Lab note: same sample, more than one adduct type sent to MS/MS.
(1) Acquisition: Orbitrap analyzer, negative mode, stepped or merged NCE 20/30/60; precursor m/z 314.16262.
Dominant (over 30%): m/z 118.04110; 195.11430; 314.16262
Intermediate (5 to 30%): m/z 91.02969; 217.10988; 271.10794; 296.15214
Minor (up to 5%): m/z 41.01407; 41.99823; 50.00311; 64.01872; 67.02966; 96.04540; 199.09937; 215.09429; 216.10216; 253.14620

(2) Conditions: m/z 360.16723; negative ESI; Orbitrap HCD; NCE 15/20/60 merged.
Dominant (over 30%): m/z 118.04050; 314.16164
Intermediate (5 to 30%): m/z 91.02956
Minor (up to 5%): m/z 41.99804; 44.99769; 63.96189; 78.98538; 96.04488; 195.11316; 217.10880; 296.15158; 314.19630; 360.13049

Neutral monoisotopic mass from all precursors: 315.1699 from 314.16262 as [M-H]-; 315.1690 from 360.16723 as [M+HCOO]-.
Which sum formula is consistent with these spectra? C16H21N5O2. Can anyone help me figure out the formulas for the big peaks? from the [M-H]- precursor, 296.15214 C16H18N5O-, 271.10794 C13H13N5O2-, 217.10988 C11H13N4O-, 195.11430 C10H15N2O2-, 118.04110 C6H4N3-. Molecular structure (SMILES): CC(C)C(NC(=O)C1CCCC(=O)N1)c1nnc2ccccn12.
